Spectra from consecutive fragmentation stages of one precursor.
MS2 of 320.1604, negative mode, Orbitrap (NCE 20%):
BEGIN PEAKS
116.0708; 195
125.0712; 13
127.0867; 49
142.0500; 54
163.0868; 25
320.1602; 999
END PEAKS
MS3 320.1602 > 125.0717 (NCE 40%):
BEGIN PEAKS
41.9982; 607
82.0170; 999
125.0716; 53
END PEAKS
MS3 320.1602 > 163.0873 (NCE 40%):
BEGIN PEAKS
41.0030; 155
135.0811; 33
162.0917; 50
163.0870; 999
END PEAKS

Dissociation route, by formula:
C16H22N3O4- -(C7H11NO3)-> C9H11N2O-
Adduct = [M-H]-
Formula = C16H23N3O4
Smiles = C(=O)(Cn1nc2c(cc1=O)CCCCC2)NC(C(=O)O)C(C)C
